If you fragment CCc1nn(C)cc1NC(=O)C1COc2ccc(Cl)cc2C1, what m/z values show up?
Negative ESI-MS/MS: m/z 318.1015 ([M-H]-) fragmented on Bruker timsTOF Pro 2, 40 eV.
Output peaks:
m/z: 145.0283 abundance: 3 ann: C9H5O2-
m/z: 153.0115 abundance: 41 ann: C8H6ClO-
m/z: 167.0271 abundance: 100 ann: C9H8ClO-
m/z: 181.0073 abundance: 25 ann: C9H6ClO2-
